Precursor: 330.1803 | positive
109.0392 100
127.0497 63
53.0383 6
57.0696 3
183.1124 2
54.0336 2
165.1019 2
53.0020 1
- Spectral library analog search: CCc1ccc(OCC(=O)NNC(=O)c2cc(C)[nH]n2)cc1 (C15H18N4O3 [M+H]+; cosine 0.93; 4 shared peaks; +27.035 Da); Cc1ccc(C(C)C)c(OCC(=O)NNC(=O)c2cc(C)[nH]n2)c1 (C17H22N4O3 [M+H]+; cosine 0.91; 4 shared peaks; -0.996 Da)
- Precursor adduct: [M+H]+
- What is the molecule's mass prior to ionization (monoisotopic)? 329.1739
- Formula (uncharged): C18H23N3O3
- Peak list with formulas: 109.0392 C5H5N2O+
- How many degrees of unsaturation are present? 9
- What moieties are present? amide, methoxy, benzene ring, pyrazole
- Please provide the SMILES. C(=O)(c1cc(C)n(C(C)CC)n1)N1CCOc2ccc(OC)cc21
- Instrument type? Orbitrap ID-X
- CE: NCE 60
